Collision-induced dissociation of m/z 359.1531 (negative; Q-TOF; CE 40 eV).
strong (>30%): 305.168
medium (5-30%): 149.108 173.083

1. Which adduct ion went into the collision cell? [M+Cl]-
2. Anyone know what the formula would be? C20H24N2O2
3. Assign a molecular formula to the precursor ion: C20H24ClN2O2-
4. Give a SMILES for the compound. CC(CCc1ccncc1)NC(=O)C1(O)CCc2ccccc2C1
